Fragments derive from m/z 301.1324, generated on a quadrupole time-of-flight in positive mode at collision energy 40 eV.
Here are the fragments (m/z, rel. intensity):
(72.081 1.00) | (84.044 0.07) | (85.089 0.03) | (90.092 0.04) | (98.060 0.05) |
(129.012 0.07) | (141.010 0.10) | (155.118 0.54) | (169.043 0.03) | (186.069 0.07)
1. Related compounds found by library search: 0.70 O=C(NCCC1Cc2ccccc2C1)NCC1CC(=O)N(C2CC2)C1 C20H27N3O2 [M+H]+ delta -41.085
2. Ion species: [M+H]+
3. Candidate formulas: C7H21ClN8OS (+1.2 ppm), C14H21ClN2O3 (+3.5 ppm), C12H18ClFN6 (-4.8 ppm), C14H24Cl2F2 (+9.4 ppm); 37 CHNOPSFCl formulas within 10 ppm
4. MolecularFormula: C14H21ClN2O3
5. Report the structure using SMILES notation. CC(CNC(=O)NCC(C)(C)O)Oc1cccc(Cl)c1
6. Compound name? 1-[2-(3-chlorophenoxy)propyl]-3-(2-hydroxy-2-methylpropyl)urea
